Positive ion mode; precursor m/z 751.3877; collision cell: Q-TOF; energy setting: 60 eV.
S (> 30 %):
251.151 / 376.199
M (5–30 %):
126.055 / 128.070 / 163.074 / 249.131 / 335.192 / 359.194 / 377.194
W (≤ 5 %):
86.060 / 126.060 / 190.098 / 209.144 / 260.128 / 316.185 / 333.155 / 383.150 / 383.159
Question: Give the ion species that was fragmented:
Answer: [2M+H]+
Question: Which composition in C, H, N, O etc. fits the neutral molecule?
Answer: C18H25N5O4
Question: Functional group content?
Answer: amide, lactam, methoxy, pyridine, piperazine
Question: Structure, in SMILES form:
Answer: COc1ccc(NC(=O)C2CCNC(=O)C2)c(N2CCN(C(C)=O)CC2)n1
Question: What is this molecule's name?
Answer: N-[2-(4-acetylpiperazin-1-yl)-6-methoxypyridin-3-yl]-2-oxopiperidine-4-carboxamide
